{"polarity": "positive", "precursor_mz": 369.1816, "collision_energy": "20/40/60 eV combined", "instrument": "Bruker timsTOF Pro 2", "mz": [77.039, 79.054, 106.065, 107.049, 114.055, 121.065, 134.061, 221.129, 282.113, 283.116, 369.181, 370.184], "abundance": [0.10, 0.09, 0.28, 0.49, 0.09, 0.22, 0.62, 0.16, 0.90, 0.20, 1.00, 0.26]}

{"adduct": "[M+H]+", "neutral_mass": "368.1736", "formula": "C21H24N2O4", "smiles": "Cc1c(NC(=O)CCc2ccccc2O)cccc1C(=O)N1CCOCC1"}
